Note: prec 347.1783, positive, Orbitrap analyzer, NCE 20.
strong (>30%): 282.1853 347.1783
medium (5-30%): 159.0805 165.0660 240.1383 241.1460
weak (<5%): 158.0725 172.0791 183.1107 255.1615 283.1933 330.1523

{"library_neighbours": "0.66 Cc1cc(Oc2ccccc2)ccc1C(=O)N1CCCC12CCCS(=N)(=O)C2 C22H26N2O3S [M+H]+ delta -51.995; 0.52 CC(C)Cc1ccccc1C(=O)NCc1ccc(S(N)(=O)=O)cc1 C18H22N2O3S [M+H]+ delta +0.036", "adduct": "[M+H]+", "formula": "C19H26N2O2S", "fragments": "282.1853 C19H24NO+, 241.1460 C16H19NO+, 159.0805 C11H11O+", "rdbe": "8", "smiles": "N=S1(=O)CCCC2(CCCN2C(=O)c2cccc(C3CCC3)c2)C1"}
